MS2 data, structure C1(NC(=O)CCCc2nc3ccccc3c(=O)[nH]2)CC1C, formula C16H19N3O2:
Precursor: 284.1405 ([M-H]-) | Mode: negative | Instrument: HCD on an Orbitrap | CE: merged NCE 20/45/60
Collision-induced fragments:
**Intense (30-100%)** 159.0559 [C9H7N2O-], 284.1397 [C16H18N3O2-]
**Moderate (5-30%)** 171.0559 [C10H7N2O-], 213.0664 [C12H9N2O2-]
**Faint (0-5%)** 41.9981 [CNO-], 58.0294 [C2H4NO-], 65.9981, 141.0454 [C9H5N2-]
